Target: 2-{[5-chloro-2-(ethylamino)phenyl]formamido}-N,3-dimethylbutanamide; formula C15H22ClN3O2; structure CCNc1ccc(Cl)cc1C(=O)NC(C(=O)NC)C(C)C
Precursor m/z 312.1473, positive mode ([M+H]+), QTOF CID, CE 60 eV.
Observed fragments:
77.039 2 C6H5+
101.039 3 C8H5+
102.047 2 C8H6+
117.058 2 C8H7N+
118.065 3 C8H8N+
119.073 3 C8H9N+
128.050 15 C9H6N+
129.057 9 C9H7N+
140.027 8 C7H7ClN+
164.026 100 C9H7ClN+
